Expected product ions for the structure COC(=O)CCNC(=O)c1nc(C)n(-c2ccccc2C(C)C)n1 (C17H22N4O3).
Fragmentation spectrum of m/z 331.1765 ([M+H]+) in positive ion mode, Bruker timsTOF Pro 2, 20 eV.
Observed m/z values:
- major [over 30%]: 228.114 [C13H14N3O+],245.140 [C13H17N4O+],257.141 [C14H17N4O+],299.151 [C16H19N4O2+],331.177 [C17H23N4O3+]
- moderate [5 to 30%]: 246.137
- minor [up to 5%]: 313.167 [C17H21N4O2+]
